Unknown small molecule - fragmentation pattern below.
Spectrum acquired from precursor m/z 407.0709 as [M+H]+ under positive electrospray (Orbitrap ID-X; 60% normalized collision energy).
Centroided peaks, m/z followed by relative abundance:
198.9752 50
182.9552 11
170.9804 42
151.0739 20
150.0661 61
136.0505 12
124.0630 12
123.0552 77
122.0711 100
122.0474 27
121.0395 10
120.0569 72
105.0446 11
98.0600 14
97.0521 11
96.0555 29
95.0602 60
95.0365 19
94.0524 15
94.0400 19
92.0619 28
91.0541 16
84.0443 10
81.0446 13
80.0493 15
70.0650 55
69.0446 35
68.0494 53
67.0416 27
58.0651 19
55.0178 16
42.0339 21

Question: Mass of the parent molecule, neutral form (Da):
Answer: 406.0641
Question: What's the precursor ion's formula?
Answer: C17H20BrN4O3+
Question: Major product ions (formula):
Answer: 150.0661 C7H8N3O+; 123.0552 C6H7N2O+; 122.0711 C6H8N3+; 120.0569 C8H8O+; 70.0650 C4H8N+
Question: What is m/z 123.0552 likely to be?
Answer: C6H7N2O+
Question: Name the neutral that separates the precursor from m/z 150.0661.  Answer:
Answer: C10H12BrNO2
Question: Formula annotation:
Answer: C17H19BrN4O3
Question: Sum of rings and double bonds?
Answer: 10
Question: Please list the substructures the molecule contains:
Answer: amide, benzene ring, pyrazole, aryl bromide
Question: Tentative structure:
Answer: CC(Oc1ccc(Br)cc1)C(=O)Nc1cnn(CC(=O)NC2CC2)c1
